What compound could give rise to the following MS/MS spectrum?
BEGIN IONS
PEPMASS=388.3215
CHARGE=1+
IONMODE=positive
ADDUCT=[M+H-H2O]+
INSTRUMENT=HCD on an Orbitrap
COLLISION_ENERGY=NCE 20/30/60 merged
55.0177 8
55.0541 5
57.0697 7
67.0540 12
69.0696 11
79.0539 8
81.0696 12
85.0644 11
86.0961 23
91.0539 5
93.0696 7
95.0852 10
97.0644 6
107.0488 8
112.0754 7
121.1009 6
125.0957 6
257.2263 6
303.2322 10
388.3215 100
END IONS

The [M+H-H2O]+ assignment implies a neutral mass of 388.3215 + 17.0033 = 405.3248 Da.
Considering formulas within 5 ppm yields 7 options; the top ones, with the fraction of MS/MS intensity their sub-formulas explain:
C18H43N7OS -0.5 ppm, 65%
C25H43NO3 +1.2 ppm, 100%
C22H44FNO4 -1.6 ppm, 77%
C20H44ClN5O +3.3 ppm, 47%
C19H44N5O2P +3.8 ppm, 82%
In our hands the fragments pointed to C25H43NO3: +1.2 ppm, RDBE 5.
Fragment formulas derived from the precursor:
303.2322 C20H31O2+, loss of piperidine (C5H11N)
107.0488 C7H7O+, loss of C18H35NO
95.0852 C7H11+, loss of C18H31NO2
86.0961 C5H12N+, loss of C20H30O2
85.0644 C5H9O+, loss of C20H33NO
81.0696 C6H9+, loss of C19H33NO2
69.0696 C5H9+, loss of C20H33NO2
67.0540 C5H7+, loss of C20H35NO2
55.0177 C3H3O+, loss of C22H39NO
Give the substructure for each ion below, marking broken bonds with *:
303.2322 *OC(C=CCCCCC)CCCCCCCC=CC=CC(*)=O
107.0488 *CCC=CC=CC(*)=O
95.0852 *C=CCCCCC
86.0961 *N1CCCCC1
Taken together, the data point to CCCCCC=CC(CCCCCCCC=CC=CC(=O)N1CCCCC1)OO (C25H43NO3).
